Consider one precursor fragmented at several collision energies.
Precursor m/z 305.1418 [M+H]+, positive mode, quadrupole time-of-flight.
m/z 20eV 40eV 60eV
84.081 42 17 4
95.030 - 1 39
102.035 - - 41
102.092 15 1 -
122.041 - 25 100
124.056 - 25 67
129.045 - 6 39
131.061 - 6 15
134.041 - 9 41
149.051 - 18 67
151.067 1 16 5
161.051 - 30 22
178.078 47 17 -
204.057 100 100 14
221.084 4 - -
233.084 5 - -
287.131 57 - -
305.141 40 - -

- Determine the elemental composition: C15H17FN4O2
- Output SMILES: c1cccc(F)c1-n1cc(NC(=O)NCC2CC(O)C2)cn1
